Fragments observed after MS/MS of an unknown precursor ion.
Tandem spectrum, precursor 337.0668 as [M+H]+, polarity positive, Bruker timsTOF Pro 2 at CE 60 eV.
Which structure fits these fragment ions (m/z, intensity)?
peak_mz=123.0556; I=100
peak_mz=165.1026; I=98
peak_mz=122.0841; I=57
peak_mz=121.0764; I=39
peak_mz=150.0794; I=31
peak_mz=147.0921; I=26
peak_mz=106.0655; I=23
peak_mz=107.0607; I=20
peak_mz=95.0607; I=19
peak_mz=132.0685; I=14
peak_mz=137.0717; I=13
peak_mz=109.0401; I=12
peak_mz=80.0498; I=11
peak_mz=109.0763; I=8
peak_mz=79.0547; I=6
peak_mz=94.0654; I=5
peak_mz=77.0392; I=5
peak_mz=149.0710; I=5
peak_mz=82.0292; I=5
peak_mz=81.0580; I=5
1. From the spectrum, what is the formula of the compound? C14H17BrN4O
2. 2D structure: Cn1cc(C(=O)Nc2ccncc2Br)c(C(C)(C)C)n1
3. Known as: N-(3-bromopyridin-4-yl)-3-tert-butyl-1-methyl-1H-pyrazole-4-carboxamide
